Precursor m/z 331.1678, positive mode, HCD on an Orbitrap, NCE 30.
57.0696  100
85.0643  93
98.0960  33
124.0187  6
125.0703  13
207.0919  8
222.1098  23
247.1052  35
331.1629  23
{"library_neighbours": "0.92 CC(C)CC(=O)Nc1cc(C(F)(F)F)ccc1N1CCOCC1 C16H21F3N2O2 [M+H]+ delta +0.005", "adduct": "[M+H]+", "formula": "C19H18N6", "precursor_ion": "C19H19N6+", "diagnostic_ions": "57.0696 = butyl cation", "smiles": "c1cnc2nc(C3CCN(c4nccn5nccc45)CC3)ccc2c1"}
